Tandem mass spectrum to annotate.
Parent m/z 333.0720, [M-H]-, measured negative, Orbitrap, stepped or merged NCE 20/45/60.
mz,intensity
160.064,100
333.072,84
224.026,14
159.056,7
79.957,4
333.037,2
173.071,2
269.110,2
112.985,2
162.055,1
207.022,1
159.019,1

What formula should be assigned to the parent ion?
C16H14FN2O3S-
Identify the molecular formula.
C16H15FN2O3S
Anyone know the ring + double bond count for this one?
10
Top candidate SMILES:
CN1C(=O)Cc2cc(NS(=O)(=O)Cc3ccc(F)cc3)ccc21
